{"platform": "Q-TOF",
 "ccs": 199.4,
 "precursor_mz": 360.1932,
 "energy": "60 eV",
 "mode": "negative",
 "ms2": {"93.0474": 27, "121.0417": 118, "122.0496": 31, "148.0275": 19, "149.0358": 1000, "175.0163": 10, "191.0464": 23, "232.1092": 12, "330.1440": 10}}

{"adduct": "[M-H]-", "neutral_mass": "361.2002", "precursor_ion": "C19H26N3O4-", "formula": "C19H27N3O4", "rdbe": "8", "groups": "amide; methoxy; benzene ring; piperidine", "smiles": "N(C(C)=O)c1cc(NC(=O)C2CCN(C(=O)C(C)C)CC2)ccc1OC", "name": "N-(3-acetamido-4-methoxyphenyl)-1-(2-methylpropanoyl)piperidine-4-carboxamide"}
